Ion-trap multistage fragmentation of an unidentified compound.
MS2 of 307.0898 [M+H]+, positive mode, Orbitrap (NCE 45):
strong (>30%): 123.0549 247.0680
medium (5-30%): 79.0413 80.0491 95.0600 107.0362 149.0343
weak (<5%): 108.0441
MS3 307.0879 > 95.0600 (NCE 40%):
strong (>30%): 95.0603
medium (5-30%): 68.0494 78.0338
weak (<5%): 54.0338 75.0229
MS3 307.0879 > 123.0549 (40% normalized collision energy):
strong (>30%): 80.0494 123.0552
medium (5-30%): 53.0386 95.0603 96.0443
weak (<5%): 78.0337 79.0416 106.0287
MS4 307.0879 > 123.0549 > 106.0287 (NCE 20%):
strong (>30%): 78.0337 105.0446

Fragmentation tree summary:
C15H13F2N2O3+ -(C10H6F2O3)-> C5H7N2+
C15H13F2N2O3+ -(C9H6F2O2)-> C6H7N2O+ -(H3N)-> C6H4NO+
Q: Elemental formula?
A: C15H12F2N2O3
Q: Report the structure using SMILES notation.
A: O=C(O)CC(NC(=O)c1ccncc1)c1ccc(F)cc1F
